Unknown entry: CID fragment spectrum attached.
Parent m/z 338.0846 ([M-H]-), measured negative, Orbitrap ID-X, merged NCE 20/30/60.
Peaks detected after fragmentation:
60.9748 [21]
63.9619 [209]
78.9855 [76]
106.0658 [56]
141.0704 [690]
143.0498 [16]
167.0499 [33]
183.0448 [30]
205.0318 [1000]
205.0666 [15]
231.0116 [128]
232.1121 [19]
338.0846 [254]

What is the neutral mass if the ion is [M-H]-? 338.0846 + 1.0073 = 339.0919 Da.
Searched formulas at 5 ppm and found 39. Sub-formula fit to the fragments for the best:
C13H18N5O2PS 0.0 ppm, 94%
C12H14FN7O2S +1.5 ppm, 94%
C9H15F2N7O3S -1.9 ppm, 100%
C19H17NO3S -3.1 ppm, 99%
C10H19FN5O3PS -3.4 ppm, 100%
Fragment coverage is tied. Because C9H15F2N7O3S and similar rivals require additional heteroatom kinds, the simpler C19H17NO3S is chosen (-3.1 ppm; RDBE 12).
Main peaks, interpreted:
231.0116 C12H7O3S-, loss of C7H9N
205.0318 C11H9O2S-, loss of C8H7NO
106.0658 C7H8N-, loss of C12H8O3S
78.9855 CH3O2S-, loss of C18H13NO
63.9619 O2S-, loss of C19H16NO
Proposed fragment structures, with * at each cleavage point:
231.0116 *C(=O)CS(=O)(=O)c1ccc2ccccc2c1
205.0318 *CS(=O)(=O)c1ccc2ccccc2c1
106.0658 *Nc1cccc(C)c1
78.9855 *CS(*)(=O)=O
Record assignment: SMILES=Cc1cccc(NC(=O)CS(=O)(=O)c2ccc3ccccc3c2)c1; formula=C19H17NO3S
